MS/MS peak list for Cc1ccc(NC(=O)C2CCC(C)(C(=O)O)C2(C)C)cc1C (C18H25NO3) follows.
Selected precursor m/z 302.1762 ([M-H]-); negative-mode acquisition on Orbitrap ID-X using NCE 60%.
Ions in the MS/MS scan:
strong (>30%): 120.081 [C8H10N-]
medium (5-30%): 258.186 [C17H24NO-] 137.097 [C9H13O-]
weak (<5%): 97.065 [C6H9O-]
